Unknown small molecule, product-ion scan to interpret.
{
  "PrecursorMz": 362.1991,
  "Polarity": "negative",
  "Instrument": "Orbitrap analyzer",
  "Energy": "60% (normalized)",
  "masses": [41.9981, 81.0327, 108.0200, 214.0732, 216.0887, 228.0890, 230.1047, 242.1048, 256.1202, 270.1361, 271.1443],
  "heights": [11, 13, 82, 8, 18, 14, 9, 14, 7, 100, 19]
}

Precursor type [M-H]-; M(neutral) = 362.1991 + 1.0073 = 363.2064 Da.
Candidates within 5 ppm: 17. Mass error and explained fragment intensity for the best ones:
C13H27ClFN9 +0.5 ppm, 64%
C18H34FNOS2 -0.6 ppm, 64%
C21H25N5O +1.3 ppm, 92%
C17H30FNO6 +1.8 ppm, 64%
C18H26FN5O2 -1.9 ppm, 92%
Coverage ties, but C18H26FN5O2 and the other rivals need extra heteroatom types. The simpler C21H25N5O is right (+1.3 ppm; RDBE 12).
Explaining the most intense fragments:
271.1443 C14H17N5O-, loss of C7H7
270.1361 C14H16N5O-, loss of toluene (C7H8)
242.1048 C12H12N5O-, loss of C9H12
230.1047 C11H12N5O-, loss of C10H12
228.0890 C11H10N5O-, loss of C10H14
216.0887 C10H10N5O-, loss of C11H14
108.0200 C4H2N3O-, loss of C17H22N2
81.0327 C3H3N3-, loss of C18H21N2O
41.9981 CNO-, loss of C20H24N4; cyanate
Substructures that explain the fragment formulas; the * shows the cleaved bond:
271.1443 *n1cc(NC(=O)c2cn(C)nc2C2CCCCC2)cn1
270.1361 *n1cc(NC(=O)c2cn(C)nc2C2CCCCC2)cn1
108.0200 *C(=O)Nc1cnn(*)c1
81.0327 *Nc1cnn(*)c1
What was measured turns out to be Cn1cc(C(=O)Nc2cnn(Cc3ccccc3)c2)c(C2CCCCC2)n1, i.e. C21H25N5O.
